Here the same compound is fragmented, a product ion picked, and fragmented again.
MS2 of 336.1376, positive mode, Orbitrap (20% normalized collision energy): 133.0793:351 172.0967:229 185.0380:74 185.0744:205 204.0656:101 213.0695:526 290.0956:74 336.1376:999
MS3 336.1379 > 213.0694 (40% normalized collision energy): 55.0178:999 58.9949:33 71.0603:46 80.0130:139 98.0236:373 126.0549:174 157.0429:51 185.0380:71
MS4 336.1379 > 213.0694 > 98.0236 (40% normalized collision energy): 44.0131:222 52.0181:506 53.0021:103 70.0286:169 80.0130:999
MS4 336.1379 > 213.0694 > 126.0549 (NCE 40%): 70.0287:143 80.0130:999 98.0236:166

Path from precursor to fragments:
C16H22N3O3S+ -(C7H9NO)-> C9H13N2O2S+ -(C5H9NS)-> C4H4NO2+
C16H22N3O3S+ -(C7H9NO)-> C9H13N2O2S+ -(C3H5NS)-> C6H8NO2+
1. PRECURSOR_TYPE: [M+H]+
2. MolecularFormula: C16H21N3O3S
3. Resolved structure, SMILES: CCN=C1SC(C(=O)Nc2ccccc2OC)CC(=O)N1CC
